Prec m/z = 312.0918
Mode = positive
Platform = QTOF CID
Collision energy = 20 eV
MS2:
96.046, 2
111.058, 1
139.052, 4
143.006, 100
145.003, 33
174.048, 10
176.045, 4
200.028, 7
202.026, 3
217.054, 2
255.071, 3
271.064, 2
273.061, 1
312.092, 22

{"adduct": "[M+H]+", "formula": "C14H15ClFN3O2", "smiles": "Cc1cc(CNC(=O)N(C)Cc2c(F)cccc2Cl)on1"}
